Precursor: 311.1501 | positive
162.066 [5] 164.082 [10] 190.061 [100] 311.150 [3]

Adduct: [M+H]+. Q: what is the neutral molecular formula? C17H18N4O2. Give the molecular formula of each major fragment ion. 190.061 C9H8N3O2+, 164.082 C8H10N3O+, 162.066 C8H8N3O+. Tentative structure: Cc1cc(C)cc(NC(=O)c2cccn2Cc2noc(C)n2)c1. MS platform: Orbitrap ID-X. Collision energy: 15% (normalized).
